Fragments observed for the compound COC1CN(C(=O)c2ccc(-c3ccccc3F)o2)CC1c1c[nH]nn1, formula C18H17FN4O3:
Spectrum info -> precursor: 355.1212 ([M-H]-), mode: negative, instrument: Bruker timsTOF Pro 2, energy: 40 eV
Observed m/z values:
105.046:39 106.041:25 118.040:31 123.043:40 133.041:36 134.035:9 135.067:33 138.067:9 141.033:13 161.043:91 167.093:13 187.020:33 268.079:10 281.074:29 323.097:100 355.122:11
CCS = 187.6
